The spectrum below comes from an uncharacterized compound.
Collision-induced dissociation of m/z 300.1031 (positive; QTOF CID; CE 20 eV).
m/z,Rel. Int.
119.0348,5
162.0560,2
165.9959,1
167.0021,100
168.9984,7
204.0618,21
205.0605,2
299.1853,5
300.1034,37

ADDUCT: [M+Na]+
FORMULA: C15H19NO2S
SMILES: Cc1cc(CS(=O)Cc2ccc(C(C)C)cc2)no1
